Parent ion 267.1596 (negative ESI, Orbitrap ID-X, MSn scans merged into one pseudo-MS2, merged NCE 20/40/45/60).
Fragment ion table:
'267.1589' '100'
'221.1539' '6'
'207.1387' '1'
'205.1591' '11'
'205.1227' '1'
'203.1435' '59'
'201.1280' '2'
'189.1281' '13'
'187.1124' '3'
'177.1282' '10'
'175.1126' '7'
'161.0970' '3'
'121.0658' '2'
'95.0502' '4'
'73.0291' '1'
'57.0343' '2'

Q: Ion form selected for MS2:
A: [M-H]-
Q: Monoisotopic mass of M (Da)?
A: 268.1675
Q: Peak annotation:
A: 205.1591 C14H21O-, 203.1435 C14H19O-, 189.1281 C13H17O-
Q: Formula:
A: C15H24O4
Q: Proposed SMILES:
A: CC12CCC(C(=C)C(=O)O)CC1C(C)(O)C(O)CC2
Q: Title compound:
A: 3alpha-hydroxyilicic acid
Q: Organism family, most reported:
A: Asteraceae
